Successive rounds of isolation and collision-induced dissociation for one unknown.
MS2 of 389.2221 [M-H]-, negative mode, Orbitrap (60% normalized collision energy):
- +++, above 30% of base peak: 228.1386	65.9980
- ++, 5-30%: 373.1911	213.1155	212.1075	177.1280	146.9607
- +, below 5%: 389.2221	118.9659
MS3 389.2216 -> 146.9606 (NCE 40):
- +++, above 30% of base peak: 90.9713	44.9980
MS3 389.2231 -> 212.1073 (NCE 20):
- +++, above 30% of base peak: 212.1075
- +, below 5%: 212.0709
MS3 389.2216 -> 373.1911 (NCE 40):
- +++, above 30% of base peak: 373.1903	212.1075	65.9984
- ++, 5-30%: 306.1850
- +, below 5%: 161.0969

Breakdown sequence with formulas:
C25H29N2O2- -(C11H15NO)-> C14H14NO-
C25H29N2O2- -(CH4)-> C24H25N2O2-
{"formula": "C25H30N2O2", "smiles": "CC(C)c1cc(C=C(C#N)C(=O)NCCCc2ccccc2)cc(C(C)C)c1O"}
